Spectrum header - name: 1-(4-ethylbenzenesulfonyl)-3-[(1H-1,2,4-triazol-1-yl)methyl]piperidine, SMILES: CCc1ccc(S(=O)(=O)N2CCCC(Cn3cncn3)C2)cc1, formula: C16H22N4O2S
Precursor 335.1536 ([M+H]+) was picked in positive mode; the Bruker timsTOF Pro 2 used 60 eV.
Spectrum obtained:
+++ [above 30% of base peak]: 77.0390, 79.0546, 103.0550, 105.0706. ++ [5-30%]: 82.0654, 96.0815, 133.0771. + [below 5%]: 68.0501, 169.0317.
Ion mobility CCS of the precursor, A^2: 178.8
